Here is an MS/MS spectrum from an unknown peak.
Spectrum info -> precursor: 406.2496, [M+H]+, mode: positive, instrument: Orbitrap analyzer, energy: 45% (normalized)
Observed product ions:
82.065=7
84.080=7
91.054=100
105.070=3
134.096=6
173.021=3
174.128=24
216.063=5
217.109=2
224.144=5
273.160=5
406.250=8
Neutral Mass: 405.2416
Precursor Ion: C25H32N3O2+
Fragments: 174.128 C12H16N+; 91.054 C7H7+; 84.080 C5H10N+
Diagnostic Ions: 91.054 = benzyl/tropylium; 84.080 = tetrahydropyridinium (piperidine type)
Formula: C25H31N3O2
Rdbe: 12
Groups: amide; lactam; tertiary amine; benzene ring; piperidine
Smiles: O=C(NC1CCN(Cc2ccccc2)CC1)C1CC(=O)N(CCc2ccccc2)C1
Name: N-(1-BENZYLPIPERIDIN-4-YL)-5-OXO-1-(2-PHENYLETHYL)PYRROLIDINE-3-CARBOXAMIDE
